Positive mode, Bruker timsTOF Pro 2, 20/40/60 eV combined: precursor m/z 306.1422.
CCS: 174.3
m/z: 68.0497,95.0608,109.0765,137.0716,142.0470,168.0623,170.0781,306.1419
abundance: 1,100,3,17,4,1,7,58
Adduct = [M+H]+
Formula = C16H17F2N3O
Smiles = c1(F)cc(F)cc2c1N(C(=O)CCc1cnn(C)c1)CCC2
